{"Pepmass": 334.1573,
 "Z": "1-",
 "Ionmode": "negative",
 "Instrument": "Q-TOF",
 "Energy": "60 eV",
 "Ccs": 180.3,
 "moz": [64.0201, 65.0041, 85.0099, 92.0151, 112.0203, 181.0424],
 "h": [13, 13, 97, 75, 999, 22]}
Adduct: [M-H]-
Neutral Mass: 335.1645
Candidate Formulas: C17H22FN3O3 (+0.2 ppm), C15H24F3N3S (+0.8 ppm), C12H22F5N3O2 (+4.1 ppm); 35 CHNOPSFCl formulas within 10 ppm
Formula: C17H22FN3O3
Precursor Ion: C17H21FN3O3-
Smiles: O=C(NC1CCC(C(=O)N2CCCCC2)C1)c1cc(F)cnc1O
